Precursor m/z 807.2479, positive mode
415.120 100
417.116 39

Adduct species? [2M+Na]+
So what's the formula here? C23H21ClN2O2
Ring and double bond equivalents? 14
Instrument: Bruker timsTOF Pro 2
CE: stepped 20/40/60 eV
CCS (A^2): 273.9
